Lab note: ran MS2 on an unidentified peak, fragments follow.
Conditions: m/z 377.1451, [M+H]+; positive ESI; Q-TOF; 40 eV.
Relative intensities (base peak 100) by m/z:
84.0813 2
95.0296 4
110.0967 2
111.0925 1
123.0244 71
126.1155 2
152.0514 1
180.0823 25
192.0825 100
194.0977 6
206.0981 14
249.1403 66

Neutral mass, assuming [M+H]+: 377.1451 - 1.0073 = 376.1378 Da.
Of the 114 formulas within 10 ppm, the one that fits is C18H21FN4O2S (+2.4 ppm, RDBE 10).
Taking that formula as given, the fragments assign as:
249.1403 C14H18FN2O+, loss of C4H4N2OS
206.0981 C12H13FNO+, loss of C6H9N3OS
194.0977 C11H13FNO+, loss of C7H9N3OS
192.0825 C11H11FNO+, loss of C7H11N3OS
180.0823 C10H11FNO+, loss of C8H11N3OS
123.0244 C7H4FO+, loss of C11H18N4OS
95.0296 C6H4F+, loss of C12H18N4O2S
This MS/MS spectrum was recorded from CC(C(=O)Nc1nccs1)N1CCCN(C(=O)c2ccc(F)cc2)CC1, which has the formula C18H21FN4O2S.
